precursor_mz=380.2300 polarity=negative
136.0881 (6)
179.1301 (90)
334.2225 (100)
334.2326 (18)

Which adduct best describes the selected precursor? [M+HCOO]-
State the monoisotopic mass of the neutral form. 335.2321
Provide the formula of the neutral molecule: C17H29N5O2
Q: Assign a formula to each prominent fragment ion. 334.2225 C17H28N5O2-; 179.1301 C9H15N4-; 136.0881 C7H10N3-
Functional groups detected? urea
Top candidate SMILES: CC(C)c1nnc2n1CCN(C(=O)NCC1CC(C)(C)CO1)C2C
MS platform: Bruker timsTOF Pro 2
Collision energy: 20 eV
CCS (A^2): 198.3
